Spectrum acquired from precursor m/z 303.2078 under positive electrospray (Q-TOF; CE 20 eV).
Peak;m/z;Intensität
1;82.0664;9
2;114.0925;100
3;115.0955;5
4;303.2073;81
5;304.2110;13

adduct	[M+H]+
neutral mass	302.1994
candidate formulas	C18H26N2O2 (+3.6 ppm), C13H27ClN6 (+6.5 ppm), C13H26F4N2O (+7.9 ppm), C13H24F2N6 (-8.4 ppm); 13 CHNOPSFCl formulas within 10 ppm
formula	C18H26N2O2
precursor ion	C18H27N2O2+
fragments	114.0925 C6H12NO+; 82.0664 C5H8N+
smiles	COC1CC(C(=O)NCC2CC(c3ccccc3)C2)N(C)C1
